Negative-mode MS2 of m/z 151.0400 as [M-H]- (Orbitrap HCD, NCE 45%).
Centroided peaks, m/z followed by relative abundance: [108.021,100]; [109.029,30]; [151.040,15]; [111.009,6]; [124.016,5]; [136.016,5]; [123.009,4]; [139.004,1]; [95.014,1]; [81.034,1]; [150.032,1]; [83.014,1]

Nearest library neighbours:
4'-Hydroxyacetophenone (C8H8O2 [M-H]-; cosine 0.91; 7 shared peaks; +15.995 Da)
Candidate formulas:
C8H8O3 (-0.4 ppm), C6H10F2S (+1.0 ppm)
Formula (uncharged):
C8H8O3
Give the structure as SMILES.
O=C(C)c1ccc(O)c(O)c1
Compound:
3',4'-Dihydroxyacetophenone
Literature-reported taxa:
Picea obovata, Picea glauca
